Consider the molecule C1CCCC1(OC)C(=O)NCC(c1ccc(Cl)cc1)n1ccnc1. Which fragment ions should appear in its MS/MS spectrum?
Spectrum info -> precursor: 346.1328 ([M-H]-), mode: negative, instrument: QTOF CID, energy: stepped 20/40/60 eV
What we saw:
Ion m/z: 191.0382, 346.1333, 111.0018, 67.0305, 142.0856, 110.0613, 155.0612
Height: 100, 30, 17, 6, 4, 3, 3
label: C10H8ClN2-, C18H21ClN3O2-, C6H4Cl-, C3H3N2-, C7H12NO2-, C6H8NO-, C10H7N2-
